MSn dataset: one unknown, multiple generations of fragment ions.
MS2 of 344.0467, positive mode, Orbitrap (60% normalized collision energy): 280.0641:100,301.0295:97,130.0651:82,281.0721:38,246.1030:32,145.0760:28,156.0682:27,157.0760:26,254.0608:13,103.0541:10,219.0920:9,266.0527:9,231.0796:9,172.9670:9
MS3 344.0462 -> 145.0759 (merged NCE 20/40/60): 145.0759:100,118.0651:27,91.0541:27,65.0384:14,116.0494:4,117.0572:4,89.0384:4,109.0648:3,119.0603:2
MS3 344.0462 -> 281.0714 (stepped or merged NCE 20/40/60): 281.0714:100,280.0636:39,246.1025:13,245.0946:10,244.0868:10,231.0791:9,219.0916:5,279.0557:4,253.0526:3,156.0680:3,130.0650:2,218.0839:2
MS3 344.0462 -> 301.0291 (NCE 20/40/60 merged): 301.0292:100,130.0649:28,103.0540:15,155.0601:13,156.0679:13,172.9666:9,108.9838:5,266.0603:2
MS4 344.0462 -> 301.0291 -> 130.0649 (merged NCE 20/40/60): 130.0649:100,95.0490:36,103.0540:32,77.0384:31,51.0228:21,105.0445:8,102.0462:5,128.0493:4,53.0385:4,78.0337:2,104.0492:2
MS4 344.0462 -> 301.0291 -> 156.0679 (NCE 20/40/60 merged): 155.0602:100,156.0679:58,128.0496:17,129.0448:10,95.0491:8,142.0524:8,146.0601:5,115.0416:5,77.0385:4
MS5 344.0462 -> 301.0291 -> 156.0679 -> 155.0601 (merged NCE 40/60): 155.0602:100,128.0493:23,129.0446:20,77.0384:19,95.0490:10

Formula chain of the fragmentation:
C16H12Cl2N5+ -(HN3)-> C16H11Cl2N2+ -(C7H3Cl2N)-> C9H8N+
adduct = [M+H]+
formula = C16H11Cl2N5
smiles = Cc1ccc2[nH]cc(-c3nnnn3-c3ccc(Cl)c(Cl)c3)c2c1
